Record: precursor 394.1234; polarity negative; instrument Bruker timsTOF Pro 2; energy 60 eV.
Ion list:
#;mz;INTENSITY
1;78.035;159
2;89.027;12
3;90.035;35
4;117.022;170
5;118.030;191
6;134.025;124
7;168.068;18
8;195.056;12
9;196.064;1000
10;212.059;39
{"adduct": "[M-H]-", "neutral_mass": "395.1304", "precursor_ion": "C21H20N3O3S-", "fragments": "196.064 C12H8N2O-, 118.030 C7H4NO-, 117.022 C7H3NO-, 90.035 C6H4N-, 78.035 C5H4N-", "formula": "C21H21N3O3S", "rdbe": "13", "groups": "amide; aniline nitrogen; sulfonamide; benzene ring; pyridine", "smiles": "CC(C)c1ccc(NS(=O)(=O)c2ccc(NC(=O)c3ccncc3)cc2)cc1", "name": "N-(4-{[4-(propan-2-yl)phenyl]sulfamoyl}phenyl)pyridine-4-carboxamide"}
